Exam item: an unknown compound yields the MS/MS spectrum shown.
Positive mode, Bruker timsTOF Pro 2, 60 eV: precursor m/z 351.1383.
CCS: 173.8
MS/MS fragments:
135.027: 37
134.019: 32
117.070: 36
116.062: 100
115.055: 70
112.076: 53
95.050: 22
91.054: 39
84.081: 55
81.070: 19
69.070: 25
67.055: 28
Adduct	[M+H]+
Neutral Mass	350.1300
Precursor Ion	C17H23N2O4S+
Diagnostic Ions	91.054 = benzyl/tropylium
Formula	C17H22N2O4S
Rdbe	8
Groups	amide, lactam, benzene ring
Smiles	O=C1CCCCC(CC(=O)NC2CCS(=O)(=O)c3ccccc32)N1
